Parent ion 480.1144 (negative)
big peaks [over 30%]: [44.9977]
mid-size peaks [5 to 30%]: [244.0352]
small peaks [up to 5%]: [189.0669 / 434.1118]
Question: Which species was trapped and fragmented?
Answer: [M+HCOO]-
Question: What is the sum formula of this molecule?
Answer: C22H18FN5O2S
Question: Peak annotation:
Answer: 244.0352 C12H7FN3S-
Question: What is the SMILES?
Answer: c1ccc(F)cc1-n1nc(C(=O)NCCc2cccc(C(N)=O)c2)nc1-c1cccs1
Question: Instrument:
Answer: Orbitrap ID-X
Question: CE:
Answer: 20% (normalized)
